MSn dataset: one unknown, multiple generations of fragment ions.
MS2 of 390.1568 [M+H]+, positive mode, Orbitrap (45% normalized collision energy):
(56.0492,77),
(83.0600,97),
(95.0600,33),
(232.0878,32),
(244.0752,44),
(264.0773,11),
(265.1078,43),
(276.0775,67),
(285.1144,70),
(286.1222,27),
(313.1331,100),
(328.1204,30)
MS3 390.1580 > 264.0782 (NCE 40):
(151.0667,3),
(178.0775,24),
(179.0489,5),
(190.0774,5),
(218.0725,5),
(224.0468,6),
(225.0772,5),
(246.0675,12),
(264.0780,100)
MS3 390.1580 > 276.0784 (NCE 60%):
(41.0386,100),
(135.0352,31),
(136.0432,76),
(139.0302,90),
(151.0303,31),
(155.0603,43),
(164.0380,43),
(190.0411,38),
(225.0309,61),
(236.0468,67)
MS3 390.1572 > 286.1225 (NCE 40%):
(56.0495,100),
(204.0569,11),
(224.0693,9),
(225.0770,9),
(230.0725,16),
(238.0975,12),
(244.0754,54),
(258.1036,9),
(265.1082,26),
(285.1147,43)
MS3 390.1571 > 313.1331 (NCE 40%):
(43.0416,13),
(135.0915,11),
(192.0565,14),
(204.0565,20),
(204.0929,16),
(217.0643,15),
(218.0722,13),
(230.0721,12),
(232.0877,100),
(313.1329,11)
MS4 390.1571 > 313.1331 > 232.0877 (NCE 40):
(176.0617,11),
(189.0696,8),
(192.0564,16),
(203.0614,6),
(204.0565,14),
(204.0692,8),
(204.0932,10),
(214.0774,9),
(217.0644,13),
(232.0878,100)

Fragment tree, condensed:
C18H21FN5O4+ -(C6H10N2O)-> C12H11FN3O3+
C18H21FN5O4+ -(C5H10N2O)-> C13H11FN3O3+
1. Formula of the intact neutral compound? C18H20FN5O4
2. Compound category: Organoheterocyclic compounds > Diazanaphthalenes > Naphthyridines
3. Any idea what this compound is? Gemifloxacin
4. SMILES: CON=C1CN(c2nc3c(cc2F)c(=O)c(C(=O)O)cn3C2CC2)CC1CN
